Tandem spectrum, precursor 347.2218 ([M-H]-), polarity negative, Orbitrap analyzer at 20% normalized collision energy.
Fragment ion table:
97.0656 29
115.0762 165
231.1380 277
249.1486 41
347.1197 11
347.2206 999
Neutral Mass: 348.2301
Precursor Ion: C21H31O4-
Fragments: 249.1486 C15H21O3-, 231.1380 C15H19O2-, 115.0762 C6H11O2-
Formula: C21H32O4
Rdbe: 6
Class: Lipids and lipid-like molecules > Prenol lipids > Sesquiterpenoids
Groups: carboxylic acid; ester
Smiles: C=C(C(=O)O)C1CC(OC(=O)CC(C)CC)C2(C)CCCC(=C)C2C1
